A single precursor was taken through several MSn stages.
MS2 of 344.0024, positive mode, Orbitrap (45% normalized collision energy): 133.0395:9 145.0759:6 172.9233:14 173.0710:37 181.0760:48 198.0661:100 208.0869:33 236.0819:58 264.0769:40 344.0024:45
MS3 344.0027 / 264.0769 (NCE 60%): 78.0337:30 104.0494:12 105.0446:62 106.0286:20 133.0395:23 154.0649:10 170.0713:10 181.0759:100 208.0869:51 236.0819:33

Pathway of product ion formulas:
C15H11BrN3O2+, minus BrH gives C15H10N3O2+
1. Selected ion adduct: [M+H]+
2. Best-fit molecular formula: C15H10BrN3O2
3. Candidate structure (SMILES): O=C(Nc1cnc(-c2ccccc2)nc1)c1ccc(Br)o1
